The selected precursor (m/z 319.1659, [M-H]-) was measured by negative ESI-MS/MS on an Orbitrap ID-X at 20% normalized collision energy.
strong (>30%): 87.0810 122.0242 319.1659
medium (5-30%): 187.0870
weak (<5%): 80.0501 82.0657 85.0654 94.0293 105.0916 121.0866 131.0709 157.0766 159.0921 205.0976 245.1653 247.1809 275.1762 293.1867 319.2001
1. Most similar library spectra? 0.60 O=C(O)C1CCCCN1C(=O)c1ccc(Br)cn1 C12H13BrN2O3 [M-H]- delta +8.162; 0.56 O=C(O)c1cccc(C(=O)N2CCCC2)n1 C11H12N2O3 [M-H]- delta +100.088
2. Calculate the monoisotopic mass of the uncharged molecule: 320.1736
3. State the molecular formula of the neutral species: C17H24N2O4
4. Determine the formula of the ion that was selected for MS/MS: C17H23N2O4-
5. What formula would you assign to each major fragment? 275.1762 C16H23N2O2-, 187.0870 C11H11N2O-, 157.0766 C10H9N2-, 122.0242 C6H4NO2-, 94.0293 C5H4NO-, 87.0810 C5H11O-, 85.0654 C5H9O-
6. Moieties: carboxylic acid; amide; pyridine; piperidine
7. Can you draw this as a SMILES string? CC(C)CCOC1CCN(C(=O)c2ccc(C(=O)O)cn2)CC1
